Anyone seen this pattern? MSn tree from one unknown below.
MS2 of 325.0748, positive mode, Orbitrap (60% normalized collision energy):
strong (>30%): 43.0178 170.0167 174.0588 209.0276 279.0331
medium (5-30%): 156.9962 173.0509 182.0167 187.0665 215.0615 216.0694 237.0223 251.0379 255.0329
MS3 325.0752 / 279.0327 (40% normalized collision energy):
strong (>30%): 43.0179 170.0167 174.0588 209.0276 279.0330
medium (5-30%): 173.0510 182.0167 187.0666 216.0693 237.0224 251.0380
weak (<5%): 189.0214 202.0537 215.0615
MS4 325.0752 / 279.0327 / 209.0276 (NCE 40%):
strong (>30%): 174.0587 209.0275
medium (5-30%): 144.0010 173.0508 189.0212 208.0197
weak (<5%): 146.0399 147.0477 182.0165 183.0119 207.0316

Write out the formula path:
C15H15ClFN2O3+, minus C2H6O gives C13H9ClFN2O2+, minus C3H2O2 gives C10H7ClFN2+
{"adduct": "[M+H]+", "formula": "C15H14ClFN2O3", "smiles": "CCOC(=O)c1nn(-c2ccc(F)cc2Cl)c(C)c1C(C)=O"}
